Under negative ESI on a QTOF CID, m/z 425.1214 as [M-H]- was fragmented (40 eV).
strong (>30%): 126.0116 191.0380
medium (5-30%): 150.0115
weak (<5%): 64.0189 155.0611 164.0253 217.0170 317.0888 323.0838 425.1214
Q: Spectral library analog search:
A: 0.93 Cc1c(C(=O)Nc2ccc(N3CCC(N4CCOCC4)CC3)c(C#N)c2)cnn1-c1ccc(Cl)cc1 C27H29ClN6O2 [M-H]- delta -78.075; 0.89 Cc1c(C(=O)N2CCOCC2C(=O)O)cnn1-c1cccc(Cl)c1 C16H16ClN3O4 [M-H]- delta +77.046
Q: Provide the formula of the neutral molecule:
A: C22H23ClN4OS
Q: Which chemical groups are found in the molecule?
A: amide; tertiary amine; thioether; benzene ring; pyrazole; aryl chloride
Q: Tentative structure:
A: Cc1c(C(=O)Nc2ccc(CN3CCSCC3)cc2)cnn1-c1cccc(Cl)c1
Q: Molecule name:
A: 1-(3-chlorophenyl)-5-methyl-N-{4-[(thiomorpholin-4-yl)methyl]phenyl}-1H-pyrazole-4-carboxamide
